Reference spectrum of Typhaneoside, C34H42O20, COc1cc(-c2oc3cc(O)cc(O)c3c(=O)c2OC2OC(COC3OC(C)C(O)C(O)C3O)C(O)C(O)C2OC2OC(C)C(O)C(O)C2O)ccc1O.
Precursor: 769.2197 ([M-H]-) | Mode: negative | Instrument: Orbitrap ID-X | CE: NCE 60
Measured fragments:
intense (>30%): 271.0250, 299.0198 | moderate (5-30%): 243.0300, 255.0302, 257.0456, 285.0408, 300.0277, 314.0435 | faint (<5%): 151.0039, 227.0352, 270.0170, 315.0507
